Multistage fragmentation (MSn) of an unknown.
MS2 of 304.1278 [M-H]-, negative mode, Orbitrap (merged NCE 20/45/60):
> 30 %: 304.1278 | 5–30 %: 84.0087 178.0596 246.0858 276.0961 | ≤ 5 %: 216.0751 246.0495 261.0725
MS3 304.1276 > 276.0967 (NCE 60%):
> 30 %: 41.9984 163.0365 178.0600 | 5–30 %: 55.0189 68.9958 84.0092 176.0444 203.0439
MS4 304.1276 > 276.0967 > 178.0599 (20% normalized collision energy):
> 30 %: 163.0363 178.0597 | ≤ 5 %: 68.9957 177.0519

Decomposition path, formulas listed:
C13H17F3N3O2- -(C2H4)-> C11H13F3N3O2- -(C5H6O2)-> C6H7F3N3-
{"formula": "C13H18F3N3O2", "smiles": "COCC1(C(=O)Nc2c(C)c(C(F)(F)F)nn2C)CCC1"}
